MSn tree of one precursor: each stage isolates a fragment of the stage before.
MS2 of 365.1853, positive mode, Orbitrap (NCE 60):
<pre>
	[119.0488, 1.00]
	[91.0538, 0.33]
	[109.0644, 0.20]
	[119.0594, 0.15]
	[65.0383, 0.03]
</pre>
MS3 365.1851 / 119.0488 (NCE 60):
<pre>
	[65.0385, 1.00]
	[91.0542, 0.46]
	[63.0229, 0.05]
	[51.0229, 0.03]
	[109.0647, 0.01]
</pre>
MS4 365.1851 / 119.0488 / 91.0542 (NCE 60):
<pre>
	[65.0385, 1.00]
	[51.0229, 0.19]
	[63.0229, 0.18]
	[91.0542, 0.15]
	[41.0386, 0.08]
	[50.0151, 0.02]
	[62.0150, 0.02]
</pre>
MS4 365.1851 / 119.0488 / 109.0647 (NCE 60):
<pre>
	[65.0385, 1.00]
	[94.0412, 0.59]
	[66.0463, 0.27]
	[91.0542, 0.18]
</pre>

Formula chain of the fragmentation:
C22H25N2O3+, minus C14H18N2O2 gives C8H7O+, minus CO gives C7H7+
Which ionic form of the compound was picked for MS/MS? [M+H]+
Proposed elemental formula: C22H24N2O3
Give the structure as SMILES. c1ccc2c(c1)OC(C(=O)NC1CCN(C(=O)c3ccc(C)cc3)CC1)C2
